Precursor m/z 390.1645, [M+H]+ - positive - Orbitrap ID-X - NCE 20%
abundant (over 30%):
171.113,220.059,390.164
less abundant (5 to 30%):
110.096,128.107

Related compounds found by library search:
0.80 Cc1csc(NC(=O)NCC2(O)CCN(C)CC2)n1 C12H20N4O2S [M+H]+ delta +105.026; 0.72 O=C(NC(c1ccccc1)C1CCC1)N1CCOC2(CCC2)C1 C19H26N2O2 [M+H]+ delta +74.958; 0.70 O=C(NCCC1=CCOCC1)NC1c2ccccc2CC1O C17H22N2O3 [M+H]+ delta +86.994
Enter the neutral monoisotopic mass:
389.1573
Formula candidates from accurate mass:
C20H24FN3O2S (-0.3 ppm), C13H28ClN3O8 (+1.9 ppm), C15H24F5N3OS (+3.1 ppm), C21H25FNO3P (+4.2 ppm), C10H25F2N9OS2 (-5.0 ppm); 51 CHNOPSFCl formulas within 5 ppm
Formula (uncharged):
C20H24FN3O2S
Calculated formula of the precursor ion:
C20H25FN3O2S+
How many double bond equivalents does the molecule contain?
10
Detected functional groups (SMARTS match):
tertiary amine, carbamate, benzene ring, piperidine, thiazole, aryl fluoride
Report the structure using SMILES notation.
O(C(=O)NC(C)(C)c1csc(-c2ccc(F)cc2)n1)C1CN2CCC1CC2
Any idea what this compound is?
Ibiglustat
